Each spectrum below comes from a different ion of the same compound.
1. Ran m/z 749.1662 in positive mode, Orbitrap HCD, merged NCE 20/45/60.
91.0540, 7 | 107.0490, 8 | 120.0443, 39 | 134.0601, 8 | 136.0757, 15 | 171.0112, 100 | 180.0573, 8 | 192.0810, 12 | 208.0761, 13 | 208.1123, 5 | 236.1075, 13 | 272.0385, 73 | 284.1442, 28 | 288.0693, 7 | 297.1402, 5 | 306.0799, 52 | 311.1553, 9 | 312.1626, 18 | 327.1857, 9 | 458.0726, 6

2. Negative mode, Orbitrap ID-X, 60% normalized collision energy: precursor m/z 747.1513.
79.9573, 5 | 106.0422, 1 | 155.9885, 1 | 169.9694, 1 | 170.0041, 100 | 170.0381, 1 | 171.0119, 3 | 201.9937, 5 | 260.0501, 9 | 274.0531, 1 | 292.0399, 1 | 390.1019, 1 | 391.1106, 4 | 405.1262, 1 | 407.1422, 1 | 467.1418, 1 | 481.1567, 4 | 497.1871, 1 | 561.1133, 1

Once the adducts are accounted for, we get 748.1589 from 749.1662 as [M+H]+, 748.1586 from 747.1513 as [M-H]-.
What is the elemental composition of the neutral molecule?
C37H36N2O9S3
Assign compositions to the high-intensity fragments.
from the [M-H]- precursor, 171.0119 C7H7O3S-, 170.0041 C7H6O3S-, 79.9573 O3S-
How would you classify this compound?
Benzene and substituted derivatives / Phenylmethylamines
Tentative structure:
CCN(Cc1cccc(S(=O)(=O)[O-])c1)c1ccc(C(=C2C=CC(=[N+](CC)Cc3cccc(S(=O)(=O)O)c3)C=C2)c2ccccc2S(=O)(=O)O)cc1
Title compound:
Brillant blue
